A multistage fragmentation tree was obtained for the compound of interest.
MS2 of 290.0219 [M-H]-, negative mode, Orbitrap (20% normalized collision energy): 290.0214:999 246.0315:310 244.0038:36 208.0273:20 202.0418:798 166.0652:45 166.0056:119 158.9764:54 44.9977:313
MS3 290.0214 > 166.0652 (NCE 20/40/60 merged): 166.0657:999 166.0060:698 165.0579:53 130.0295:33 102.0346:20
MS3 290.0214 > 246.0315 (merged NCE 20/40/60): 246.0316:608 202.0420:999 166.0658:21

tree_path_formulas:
C14H9ClNO4- -(C2HClO4)-> C12H8N-
C14H9ClNO4- -(CO2)-> C13H9ClNO2-
FORMULA	C14H10ClNO4
SMILES	O=C(O)c1ccccc1Nc1cc(Cl)ccc1C(=O)O
NAME	Lobenzarit
